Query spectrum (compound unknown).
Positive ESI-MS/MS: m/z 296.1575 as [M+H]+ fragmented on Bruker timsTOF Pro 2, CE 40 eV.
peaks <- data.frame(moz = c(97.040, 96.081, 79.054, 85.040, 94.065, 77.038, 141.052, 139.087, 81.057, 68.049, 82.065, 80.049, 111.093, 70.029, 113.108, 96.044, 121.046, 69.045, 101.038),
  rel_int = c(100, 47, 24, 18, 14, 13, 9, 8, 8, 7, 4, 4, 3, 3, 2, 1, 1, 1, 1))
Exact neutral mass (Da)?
295.1496
Formula, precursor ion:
C15H20F2N3O+
Note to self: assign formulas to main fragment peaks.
97.040 C4H5N2O+; 96.081 C6H10N+; 79.054 C6H7+
What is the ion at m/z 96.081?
C6H10N+
What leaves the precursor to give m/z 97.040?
C11H15F2N
Any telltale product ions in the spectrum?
77.038 = phenyl
Formula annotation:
C15H19F2N3O
Rings/DBs:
7
Please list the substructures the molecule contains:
primary amine; urea; benzene ring; pyrrolidine; aryl fluoride
What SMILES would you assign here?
NC12CCC1CN(C(=O)NCCc1ccc(F)cc1F)C2
